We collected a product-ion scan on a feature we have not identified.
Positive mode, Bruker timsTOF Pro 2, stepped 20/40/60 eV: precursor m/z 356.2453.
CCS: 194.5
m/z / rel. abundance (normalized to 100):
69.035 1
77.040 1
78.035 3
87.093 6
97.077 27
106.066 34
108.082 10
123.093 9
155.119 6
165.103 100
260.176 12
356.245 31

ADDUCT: [M+H]+
NEUTRAL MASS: 355.2372
PRECURSOR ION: C20H30N5O+
FRAGMENTS: 165.103 C9H13N2O+, 106.066 C7H8N+, 97.077 C5H9N2+
FORMULA: C20H29N5O
RDBE: 9
GROUPS: amide; tertiary amine; pyridine; piperazine; pyrazole
SMILES: Cc1cc(C)n(C(C)CC(=O)N2CCN(C(C)c3cccnc3)CC2)n1
